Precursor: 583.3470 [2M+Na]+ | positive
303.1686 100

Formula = C15H24N2O3
Fragments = 303.1686 C15H24N2NaO3+
Instrument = Bruker timsTOF Pro 2
Collision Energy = 20 eV
Ccs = 240.1
